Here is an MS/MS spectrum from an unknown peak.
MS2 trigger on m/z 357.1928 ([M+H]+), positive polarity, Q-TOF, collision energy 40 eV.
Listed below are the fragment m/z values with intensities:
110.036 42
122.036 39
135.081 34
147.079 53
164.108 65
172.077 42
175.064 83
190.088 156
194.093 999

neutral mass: 356.1848
precursor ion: C19H25N4O3+
fragments: 194.093 C9H12N3O2+, 190.088 C11H12NO2+, 164.108 C10H14NO+
formula: C19H24N4O3
rdbe: 10
smiles: COc1cccc2c1CCN(C(=O)Nc1ccnn1CC1CCOC1)C2
